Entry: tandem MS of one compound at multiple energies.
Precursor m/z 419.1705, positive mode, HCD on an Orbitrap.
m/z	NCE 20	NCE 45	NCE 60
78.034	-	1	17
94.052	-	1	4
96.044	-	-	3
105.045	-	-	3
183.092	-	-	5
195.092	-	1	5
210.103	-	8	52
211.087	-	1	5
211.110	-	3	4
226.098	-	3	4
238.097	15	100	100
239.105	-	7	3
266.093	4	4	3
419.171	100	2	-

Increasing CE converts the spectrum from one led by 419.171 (C23H23N4O4+) to one led by 238.097 (C14H12N3O+).
- Give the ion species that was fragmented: [M+H]+
- Major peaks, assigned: 238.097 C14H12N3O+, 210.103 C13H12N3+
- Deduce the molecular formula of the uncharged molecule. C23H22N4O4
- Give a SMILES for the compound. n1(CC(=O)Nc2cc(OC)ccc2OC)c(=O)n(-c2ccc(C)cc2)c2ncccc21
- Proper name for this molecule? N-(2,5-DIMETHOXYPHENYL)-2-[3-(4-METHYLPHENYL)-2-OXO-1H,2H,3H-IMIDAZO[4,5-B]PYRIDIN-1-YL]ACETAMIDE
